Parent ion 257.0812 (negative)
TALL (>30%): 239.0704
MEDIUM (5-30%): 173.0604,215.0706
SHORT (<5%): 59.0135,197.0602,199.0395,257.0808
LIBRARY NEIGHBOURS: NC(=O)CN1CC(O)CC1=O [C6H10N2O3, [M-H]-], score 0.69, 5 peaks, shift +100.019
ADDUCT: [M-H]-
CANDIDATE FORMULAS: C10H15ClN4O2 (+0.5 ppm), C13H16F2OS (-2.0 ppm), C15H14O4 (-2.8 ppm), C6H16FN4O4P (-3.3 ppm), C7H16ClFN4O3 (-4.0 ppm); 13 CHNOPSFCl formulas within 5 ppm
FORMULA: C15H14O4
FRAGMENTS: 239.0704 C15H11O3-; 215.0706 C13H11O3-; 197.0602 C13H9O2-; 173.0604 C11H9O2-
SMILES: CC(=O)c1c(O)cc2cccc3c2c1CC(C)(O)O3
NAME: Beijinchrome D
REPORTED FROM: Nocardia beijingensis
INSTRUMENT: Orbitrap ID-X
COLLISION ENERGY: NCE 30
